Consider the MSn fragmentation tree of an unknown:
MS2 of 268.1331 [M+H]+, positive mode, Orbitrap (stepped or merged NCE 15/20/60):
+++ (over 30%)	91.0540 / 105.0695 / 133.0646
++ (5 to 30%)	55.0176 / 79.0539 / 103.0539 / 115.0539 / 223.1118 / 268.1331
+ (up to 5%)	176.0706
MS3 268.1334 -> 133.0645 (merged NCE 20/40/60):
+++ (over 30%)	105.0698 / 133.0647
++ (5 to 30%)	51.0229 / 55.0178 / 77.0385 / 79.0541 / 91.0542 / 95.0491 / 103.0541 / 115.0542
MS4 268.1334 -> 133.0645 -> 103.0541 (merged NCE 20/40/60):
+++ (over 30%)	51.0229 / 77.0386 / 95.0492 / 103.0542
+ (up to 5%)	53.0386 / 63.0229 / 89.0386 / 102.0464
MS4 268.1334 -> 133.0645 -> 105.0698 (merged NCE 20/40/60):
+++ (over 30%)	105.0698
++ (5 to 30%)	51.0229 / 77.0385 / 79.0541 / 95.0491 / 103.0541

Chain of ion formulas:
C17H18NO2+ -(C8H9NO)-> C9H9O+ -(CH2O)-> C8H7+
C17H18NO2+ -(C8H9NO)-> C9H9O+ -(CO)-> C8H9+
- Write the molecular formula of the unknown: C17H17NO2
- Annotated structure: O=C(NCc1ccccc1)C1OCCc2ccccc21
